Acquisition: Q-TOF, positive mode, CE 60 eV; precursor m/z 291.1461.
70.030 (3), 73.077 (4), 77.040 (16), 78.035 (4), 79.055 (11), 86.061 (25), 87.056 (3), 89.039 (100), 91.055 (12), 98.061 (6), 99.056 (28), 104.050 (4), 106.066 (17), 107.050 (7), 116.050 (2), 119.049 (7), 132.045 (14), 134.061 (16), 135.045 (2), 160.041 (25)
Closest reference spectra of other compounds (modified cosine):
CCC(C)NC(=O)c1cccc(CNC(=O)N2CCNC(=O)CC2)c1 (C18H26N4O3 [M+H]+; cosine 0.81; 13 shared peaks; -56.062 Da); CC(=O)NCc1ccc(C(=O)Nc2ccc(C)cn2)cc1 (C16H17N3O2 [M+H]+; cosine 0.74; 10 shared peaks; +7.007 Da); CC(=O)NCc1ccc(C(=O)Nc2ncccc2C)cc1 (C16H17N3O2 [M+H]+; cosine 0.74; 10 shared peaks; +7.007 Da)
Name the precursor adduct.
[M+H]+
Formula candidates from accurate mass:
C14H18N4O3 (+3.2 ppm), C8H20F2N4O5 (-4.7 ppm), C11H22ClF3N2O (+5.3 ppm), C14H21ClF2N2 (+9.3 ppm); 19 CHNOPSFCl formulas within 10 ppm
What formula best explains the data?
C14H18N4O3
Give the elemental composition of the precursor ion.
C14H19N4O3+
What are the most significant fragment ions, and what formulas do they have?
160.041 C9H6NO2+, 134.061 C8H8NO+, 132.045 C8H6NO+, 106.066 C7H8N+, 99.056 C4H7N2O+, 89.039 C7H5+, 86.061 C4H8NO+, 77.040 C6H5+
How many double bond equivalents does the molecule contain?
8
What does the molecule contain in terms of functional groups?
amide, lactam, urea, benzene ring
Output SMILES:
O=C(NCc1cccc(C(N)=O)c1)N1CCNC(=O)CC1
